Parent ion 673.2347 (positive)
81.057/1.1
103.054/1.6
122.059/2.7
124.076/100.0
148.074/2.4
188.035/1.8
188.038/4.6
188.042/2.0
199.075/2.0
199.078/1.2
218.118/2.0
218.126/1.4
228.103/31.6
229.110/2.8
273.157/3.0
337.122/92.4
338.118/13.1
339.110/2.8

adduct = [2M+H]+
neutral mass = 336.1144
formula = C16H20N2O4S
fragments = 228.103 C14H14NO2+, 188.038 C7H10NO3S+, 124.076 C7H10NO+
smiles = CN(C)S(=O)(=O)c1ccc(CN2CCOc3ccccc3C2)o1
instrument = Bruker timsTOF Pro 2
collision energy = stepped 20/40/60 eV
ccs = 237.9
